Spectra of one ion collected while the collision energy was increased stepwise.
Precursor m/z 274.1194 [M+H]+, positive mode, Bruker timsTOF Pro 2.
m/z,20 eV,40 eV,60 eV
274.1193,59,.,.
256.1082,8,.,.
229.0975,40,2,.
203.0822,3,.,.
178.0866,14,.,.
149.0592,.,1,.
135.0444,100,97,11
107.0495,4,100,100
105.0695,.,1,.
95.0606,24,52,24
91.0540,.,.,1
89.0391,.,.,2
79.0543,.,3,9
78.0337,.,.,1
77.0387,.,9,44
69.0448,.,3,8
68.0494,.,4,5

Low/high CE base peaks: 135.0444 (C8H7O2+) / 107.0495 (C7H7O+).
1. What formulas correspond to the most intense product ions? 178.0866 C10H12NO2+, 135.0444 C8H7O2+, 107.0495 C7H7O+, 95.0606 C5H7N2+, 77.0387 C6H5+
2. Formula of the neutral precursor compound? C14H15N3O3
3. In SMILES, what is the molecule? c1(C(=O)O)ccc(CNC(=O)C(C)n2cccn2)cc1
